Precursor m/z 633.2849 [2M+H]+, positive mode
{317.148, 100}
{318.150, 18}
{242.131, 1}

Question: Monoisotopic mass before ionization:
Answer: 316.1399
Question: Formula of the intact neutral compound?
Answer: C15H19F3N2O2
Question: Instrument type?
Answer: Bruker timsTOF Pro 2
Question: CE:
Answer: 20 eV
Question: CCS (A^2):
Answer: 234.8
